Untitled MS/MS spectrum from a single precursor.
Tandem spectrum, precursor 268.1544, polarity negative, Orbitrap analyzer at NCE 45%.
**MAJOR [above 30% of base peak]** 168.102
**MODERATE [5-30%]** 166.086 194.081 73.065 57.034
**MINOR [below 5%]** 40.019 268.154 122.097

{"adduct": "[M-H]-", "precursor_ion": "C14H22NO4-", "formula": "C14H23NO4", "rdbe": "4", "groups": "carboxylic acid; carbamate; pyrrolidine", "smiles": "C12(CCCC1)CC(C(=O)O)N(C(=O)OC(C)(C)C)C2"}
